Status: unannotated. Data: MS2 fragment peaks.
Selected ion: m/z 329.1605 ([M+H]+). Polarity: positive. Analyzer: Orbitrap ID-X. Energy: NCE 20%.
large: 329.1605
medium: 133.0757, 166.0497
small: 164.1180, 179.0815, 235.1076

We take [M+H]+, so the intact neutral weighs 329.1605 - 1.0073 = 328.1532 Da.
Within 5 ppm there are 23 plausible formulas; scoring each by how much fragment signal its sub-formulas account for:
C15H22F2N4S -0.3 ppm, 95%
C17H20N4O3 -1.0 ppm, 100%
C10H20N10OS -3.1 ppm, 100%
C14H21FN4O4 -4.4 ppm, 100%
Tied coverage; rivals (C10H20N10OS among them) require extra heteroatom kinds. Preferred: C17H20N4O3, -1.0 ppm, RDBE 10.
What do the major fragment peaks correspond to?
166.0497 C8H8NO3+, loss of C9H13N3
133.0757 C8H9N2+, loss of C9H12N2O3
The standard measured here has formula C17H20N4O3 and structure c1ccc(N2CC(N(C)C(=O)c3cn(C)c(=O)cc3OC)C2)nc1.
